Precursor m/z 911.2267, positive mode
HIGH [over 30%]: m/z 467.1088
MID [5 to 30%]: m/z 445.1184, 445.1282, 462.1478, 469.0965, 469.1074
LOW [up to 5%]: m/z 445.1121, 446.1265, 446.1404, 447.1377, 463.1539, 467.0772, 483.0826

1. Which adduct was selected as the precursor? [2M+Na]+
2. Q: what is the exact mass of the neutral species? 444.1177
3. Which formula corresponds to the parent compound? C22H24N2O4S2
4. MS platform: Bruker timsTOF Pro 2
5. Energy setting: 20 eV
6. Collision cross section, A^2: 283.1
